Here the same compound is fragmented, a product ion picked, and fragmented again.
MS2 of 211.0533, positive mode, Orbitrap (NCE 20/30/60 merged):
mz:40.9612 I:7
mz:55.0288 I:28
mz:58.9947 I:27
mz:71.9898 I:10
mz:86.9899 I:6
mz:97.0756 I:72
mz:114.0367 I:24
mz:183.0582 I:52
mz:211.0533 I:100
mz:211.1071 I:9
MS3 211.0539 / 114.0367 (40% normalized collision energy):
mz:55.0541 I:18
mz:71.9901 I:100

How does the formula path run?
C9H11N2O2S+, minus C4H3NO2 gives C5H8NS+
adduct	[M+H-H2O]+
formula	C9H12N2O3S
smiles	O=C(O)CC1SC(N2CCCC2)=NC1=O
